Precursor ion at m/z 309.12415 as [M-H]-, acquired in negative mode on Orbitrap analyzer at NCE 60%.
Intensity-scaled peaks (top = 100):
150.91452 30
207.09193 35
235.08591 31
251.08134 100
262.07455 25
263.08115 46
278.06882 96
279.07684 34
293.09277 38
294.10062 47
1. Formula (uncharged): C18H18N2O3
2. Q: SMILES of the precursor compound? COc1ccc(-c2n[nH]c(C)c2-c2ccccc2OC)c(O)c1
3. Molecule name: 5-methoxy-2-[4-(2-methoxyphenyl)-5-methyl-1H-pyrazol-3-yl]phenol
